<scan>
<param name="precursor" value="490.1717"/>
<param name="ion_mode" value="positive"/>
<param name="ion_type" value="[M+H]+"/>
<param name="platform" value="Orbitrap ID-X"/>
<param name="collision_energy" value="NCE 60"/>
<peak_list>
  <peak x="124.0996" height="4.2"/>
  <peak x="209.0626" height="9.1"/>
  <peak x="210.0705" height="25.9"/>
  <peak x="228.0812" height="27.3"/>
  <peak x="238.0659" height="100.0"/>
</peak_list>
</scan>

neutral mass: 489.1635
candidate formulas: C18H33Cl2N3O8 (-0.1 ppm), C13H29ClF4N7O4P (+0.2 ppm), C26H24FN5O2S (+1.9 ppm); 157 CHNOPSFCl formulas within 5 ppm
formula: C26H24FN5O2S
smiles: O=C(c1ccc2c(ccn2-c2ccc(F)cc2)c1)N1CC(N2CCN(C(=O)c3nccs3)CC2)C1
